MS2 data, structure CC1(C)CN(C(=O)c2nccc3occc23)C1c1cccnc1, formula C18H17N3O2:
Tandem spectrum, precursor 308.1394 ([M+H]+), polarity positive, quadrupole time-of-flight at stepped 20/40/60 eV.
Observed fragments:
308.140: 4
175.051: 72
146.025: 28
134.097: 34
131.073: 2
130.066: 2
118.030: 100
106.065: 2
92.050: 2
90.035: 7
Collision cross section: 177.4
